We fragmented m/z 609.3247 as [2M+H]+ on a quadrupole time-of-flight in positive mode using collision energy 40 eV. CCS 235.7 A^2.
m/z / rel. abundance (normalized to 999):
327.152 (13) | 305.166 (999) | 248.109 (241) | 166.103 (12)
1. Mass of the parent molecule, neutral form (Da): 304.1587
2. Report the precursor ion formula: C34H43F2N4O4+
3. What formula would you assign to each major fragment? 305.166 C17H22FN2O2+
4. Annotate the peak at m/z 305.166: C17H22FN2O2+
5. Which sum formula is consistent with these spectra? C17H21FN2O2
6. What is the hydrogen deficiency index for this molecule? 8
7. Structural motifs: amide, lactam, benzene ring, pyrrolidine, aryl fluoride
8. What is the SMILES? CCN1CC(C(=O)N2CCCC2c2cccc(F)c2)CC1=O
9. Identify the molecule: 1-ethyl-4-[2-(3-fluorophenyl)pyrrolidine-1-carbonyl]pyrrolidin-2-one
